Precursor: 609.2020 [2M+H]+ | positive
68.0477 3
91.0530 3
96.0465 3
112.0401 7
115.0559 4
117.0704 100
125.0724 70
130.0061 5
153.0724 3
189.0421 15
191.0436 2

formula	C16H17ClN2O2
precursor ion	C32H35Cl2N4O4+
name	2-(5-chloro-3-methyl-1,2-oxazol-4-yl)-N-(2,3-dihydro-1H-inden-1-yl)-N-methylacetamide
smiles	Cc1noc(Cl)c1CC(=O)N(C)C1CCc2ccccc21
instrument	Bruker timsTOF Pro 2
collision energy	60 eV
